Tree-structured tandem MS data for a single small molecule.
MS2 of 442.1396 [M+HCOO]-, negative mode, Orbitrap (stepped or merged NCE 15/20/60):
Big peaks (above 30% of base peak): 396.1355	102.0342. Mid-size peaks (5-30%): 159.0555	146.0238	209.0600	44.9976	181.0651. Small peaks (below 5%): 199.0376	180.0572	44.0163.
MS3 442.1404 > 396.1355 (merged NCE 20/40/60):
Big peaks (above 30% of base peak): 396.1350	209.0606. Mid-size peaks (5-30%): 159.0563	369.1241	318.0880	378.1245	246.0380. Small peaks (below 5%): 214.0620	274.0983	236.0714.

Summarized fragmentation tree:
C25H20N3O5- -(CH2O2)-> C24H18N3O3-
{"formula": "C24H19N3O3", "smiles": "Cn1nc(CNC(=O)c2ccccc2C(=O)c2ccccc2)c2ccccc2c1=O"}
